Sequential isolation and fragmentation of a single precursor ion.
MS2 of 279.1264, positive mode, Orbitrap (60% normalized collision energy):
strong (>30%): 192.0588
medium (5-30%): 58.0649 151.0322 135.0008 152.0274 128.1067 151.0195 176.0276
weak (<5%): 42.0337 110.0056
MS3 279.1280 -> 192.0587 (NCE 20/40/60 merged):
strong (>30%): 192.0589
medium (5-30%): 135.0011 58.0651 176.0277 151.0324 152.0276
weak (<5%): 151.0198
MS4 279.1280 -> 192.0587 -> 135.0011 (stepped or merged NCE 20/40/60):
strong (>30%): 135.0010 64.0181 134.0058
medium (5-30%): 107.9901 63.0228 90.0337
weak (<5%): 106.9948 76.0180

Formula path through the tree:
C13H19N4OS+ -(C4H9NO)-> C9H10N3S+ -(C3H7N)-> C6H3N2S+
1. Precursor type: [M+H]+
2. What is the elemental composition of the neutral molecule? C13H18N4OS
3. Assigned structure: CC(CN1CCOCC1)Nc1ncnc2sccc12
